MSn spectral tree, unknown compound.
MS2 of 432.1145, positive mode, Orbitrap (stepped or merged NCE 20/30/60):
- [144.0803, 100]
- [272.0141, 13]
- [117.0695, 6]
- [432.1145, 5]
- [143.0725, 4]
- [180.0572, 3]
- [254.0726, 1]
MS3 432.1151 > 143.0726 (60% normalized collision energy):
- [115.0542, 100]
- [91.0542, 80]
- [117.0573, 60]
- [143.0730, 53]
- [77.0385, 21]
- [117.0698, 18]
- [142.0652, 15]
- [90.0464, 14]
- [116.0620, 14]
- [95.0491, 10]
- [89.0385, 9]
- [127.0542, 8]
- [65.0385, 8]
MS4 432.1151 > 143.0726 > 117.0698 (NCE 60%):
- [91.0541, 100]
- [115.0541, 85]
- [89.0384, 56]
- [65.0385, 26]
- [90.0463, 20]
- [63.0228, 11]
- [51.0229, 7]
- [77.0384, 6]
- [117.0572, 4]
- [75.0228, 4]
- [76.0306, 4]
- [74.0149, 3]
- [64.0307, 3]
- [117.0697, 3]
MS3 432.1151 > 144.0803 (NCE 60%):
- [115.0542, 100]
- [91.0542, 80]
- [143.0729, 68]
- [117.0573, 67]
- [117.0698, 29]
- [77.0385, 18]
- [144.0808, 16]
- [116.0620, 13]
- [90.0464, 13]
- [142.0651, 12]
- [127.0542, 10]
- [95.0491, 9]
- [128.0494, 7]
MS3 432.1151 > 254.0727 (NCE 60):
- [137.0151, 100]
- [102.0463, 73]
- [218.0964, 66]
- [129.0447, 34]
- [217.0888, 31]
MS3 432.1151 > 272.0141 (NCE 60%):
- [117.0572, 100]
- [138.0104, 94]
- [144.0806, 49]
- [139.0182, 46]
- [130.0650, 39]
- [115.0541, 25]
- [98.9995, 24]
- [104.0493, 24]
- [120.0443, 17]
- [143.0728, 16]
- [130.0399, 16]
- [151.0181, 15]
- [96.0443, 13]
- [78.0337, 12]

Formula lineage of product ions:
C21H23ClN3O3S+ -(C11H14ClN2O3S)-> C10H9N+ -(CN)-> C9H9+
C21H23ClN3O3S+ -(C11H13ClN2O3S)-> C10H10N+
C21H23ClN3O3S+ -(C10H12N2)-> C11H11ClNO3S+
- How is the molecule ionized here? [M+H]+
- Determine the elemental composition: C21H22ClN3O3S
- Structural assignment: O=C(NCCc1c[nH]c2ccccc12)c1ccc(Cl)c(N2CCCCS2(=O)=O)c1
